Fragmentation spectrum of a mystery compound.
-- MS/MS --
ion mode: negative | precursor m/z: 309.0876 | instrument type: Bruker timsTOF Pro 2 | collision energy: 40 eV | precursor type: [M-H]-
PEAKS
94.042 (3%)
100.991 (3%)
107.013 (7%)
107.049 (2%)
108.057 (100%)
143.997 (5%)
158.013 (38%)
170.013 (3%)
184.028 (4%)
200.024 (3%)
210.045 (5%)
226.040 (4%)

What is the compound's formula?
C12H15ClN6O2
Putative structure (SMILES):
COc1ncc(Cl)c(NCC2CCC(c3ncn[nH]3)O2)n1
